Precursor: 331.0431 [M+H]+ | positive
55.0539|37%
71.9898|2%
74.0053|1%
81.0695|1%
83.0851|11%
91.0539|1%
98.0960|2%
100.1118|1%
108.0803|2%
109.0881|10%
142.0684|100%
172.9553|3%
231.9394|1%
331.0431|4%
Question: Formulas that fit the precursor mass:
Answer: C14H16Cl2N2OS (-0.7 ppm), C18H4F2N4O (+1.5 ppm), C7H7ClF4N8O (-2.8 ppm), C14H12F2O5S (-4.6 ppm), C10H3FN10O3 (-4.7 ppm); 57 CHNOPSFCl formulas within 5 ppm
Question: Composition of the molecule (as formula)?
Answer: C14H16Cl2N2OS
Question: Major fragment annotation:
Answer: 172.9553 C7H3Cl2O+, 142.0684 C7H12NS+, 83.0851 C6H11+, 55.0539 C4H7+
Question: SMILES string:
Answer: O=C(NC(=S)N1CCCCCC1)c1ccc(Cl)cc1Cl
Question: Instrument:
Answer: Orbitrap ID-X
Question: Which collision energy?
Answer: stepped or merged NCE 20/30/60
